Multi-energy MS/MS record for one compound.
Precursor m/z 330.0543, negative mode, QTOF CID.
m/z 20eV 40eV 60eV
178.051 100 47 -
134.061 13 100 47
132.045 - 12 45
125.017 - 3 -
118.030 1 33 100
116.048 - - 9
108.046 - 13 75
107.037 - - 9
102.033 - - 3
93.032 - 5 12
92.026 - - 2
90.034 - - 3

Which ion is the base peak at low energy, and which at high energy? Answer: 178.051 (C9H8NO3-) and 118.030 (C7H4NO-), respectively.
Adduct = [M-H]-
Fragments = 178.051 C9H8NO3-, 134.061 C8H8NO-, 132.045 C8H6NO-, 118.030 C7H4NO-, 108.046 C6H6NO-
Formula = C17H14ClNO4
Name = 4-[2-(2-chlorophenyl)acetyl]-3,4-dihydro-2H-1,4-benzoxazine-2-carboxylic acid
Smiles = O=C(O)C1CN(C(=O)Cc2ccccc2Cl)c2ccccc2O1
